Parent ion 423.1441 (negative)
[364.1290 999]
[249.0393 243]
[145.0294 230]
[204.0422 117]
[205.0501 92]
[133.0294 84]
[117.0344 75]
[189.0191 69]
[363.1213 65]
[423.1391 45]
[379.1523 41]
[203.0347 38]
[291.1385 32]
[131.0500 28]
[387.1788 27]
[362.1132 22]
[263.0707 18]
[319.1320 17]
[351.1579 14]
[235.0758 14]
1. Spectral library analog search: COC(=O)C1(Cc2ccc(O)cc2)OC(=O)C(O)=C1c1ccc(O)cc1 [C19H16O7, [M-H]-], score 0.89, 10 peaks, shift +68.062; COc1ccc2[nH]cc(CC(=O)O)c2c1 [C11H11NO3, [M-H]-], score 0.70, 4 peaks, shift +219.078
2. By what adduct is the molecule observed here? [M-H]-
3. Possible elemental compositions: C10H27ClF2N10S2 (-1.0 ppm), C24H24O7 (-1.9 ppm), C13H29FN2O10S (-3.1 ppm); 104 CHNOPSFCl formulas within 5 ppm
4. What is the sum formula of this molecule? C24H24O7
5. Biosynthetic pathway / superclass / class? Shikimates and Phenylpropanoids / Lignans
6. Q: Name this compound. butyrolactone i
7. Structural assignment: COC(=O)C1(Cc2ccc(O)c(CC=C(C)C)c2)OC(=O)C(O)=C1c1ccc(O)cc1
8. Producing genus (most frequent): Aspergillus
9. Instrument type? Orbitrap ID-X
10. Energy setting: merged NCE 15/20/60
